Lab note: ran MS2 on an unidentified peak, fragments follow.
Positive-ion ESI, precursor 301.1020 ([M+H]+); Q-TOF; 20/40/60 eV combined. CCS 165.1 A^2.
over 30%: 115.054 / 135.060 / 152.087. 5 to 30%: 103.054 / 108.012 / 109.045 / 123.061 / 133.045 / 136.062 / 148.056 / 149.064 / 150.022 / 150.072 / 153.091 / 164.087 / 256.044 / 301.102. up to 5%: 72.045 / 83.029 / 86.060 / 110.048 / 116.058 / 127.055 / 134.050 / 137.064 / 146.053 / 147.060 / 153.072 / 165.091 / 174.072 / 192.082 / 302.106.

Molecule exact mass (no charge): 300.0944. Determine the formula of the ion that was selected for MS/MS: C13H18FN2O3S+. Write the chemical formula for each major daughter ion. 152.087 C9H11FN+; 135.060 C4H11N2OS+; 115.054 C9H7+. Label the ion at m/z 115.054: C9H7+. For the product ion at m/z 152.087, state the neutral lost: C4H7NO3S. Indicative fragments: 109.045 = fluorobenzyl. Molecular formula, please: C13H17FN2O3S. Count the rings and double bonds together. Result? 6. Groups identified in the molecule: amide, sulfonamide, benzene ring, aryl fluoride. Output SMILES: CN(C)S(=O)(=O)CC(=O)NC1CC1c1cccc(F)c1. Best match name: 2-(dimethylsulfamoyl)-N-[2-(3-fluorophenyl)cyclopropyl]acetamide.
